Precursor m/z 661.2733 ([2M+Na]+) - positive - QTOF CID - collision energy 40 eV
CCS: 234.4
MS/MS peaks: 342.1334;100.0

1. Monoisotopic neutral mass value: 319.1433
2. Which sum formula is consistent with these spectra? C18H17N5O
3. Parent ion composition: C36H34N10NaO2+
